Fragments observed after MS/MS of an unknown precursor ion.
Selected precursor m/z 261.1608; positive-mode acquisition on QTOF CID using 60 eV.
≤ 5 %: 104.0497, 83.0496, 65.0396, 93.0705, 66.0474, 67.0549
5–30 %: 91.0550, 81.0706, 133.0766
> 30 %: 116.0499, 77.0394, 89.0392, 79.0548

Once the [M+H]+ adduct is accounted for, M = 261.1608 - 1.0073 = 260.1535 Da.
A 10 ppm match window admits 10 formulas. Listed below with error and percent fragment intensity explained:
C8H20N8S +1.4 ppm, 47%
C13H25O3P -2.3 ppm, 22%
C15H20N2O2 +4.0 ppm, 100%
C10H18F2N6 -9.9 ppm, 47%
C8H17FN8O +9.9 ppm, 47%
Best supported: C15H20N2O2, mass error +4.0 ppm, RDBE 7.
Fragment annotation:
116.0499 C8H6N+, loss of C7H15NO2
91.0550 C7H7+, loss of C8H14N2O2; benzyl/tropylium
89.0392 C7H5+, loss of C8H16N2O2
79.0548 C6H7+, loss of C9H14N2O2
77.0394 C6H5+, loss of C9H16N2O2; phenyl
Pieces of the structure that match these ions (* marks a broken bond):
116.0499 *Cc1cccc(C#N)c1
91.0550 *Cc1cccc(*)c1
89.0392 *Cc1cccc(*)c1
79.0548 *c1cccc(*)c1
Spectrum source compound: O1CCC(CCO)(NCc2cccc(C#N)c2)CC1, C15H20N2O2.
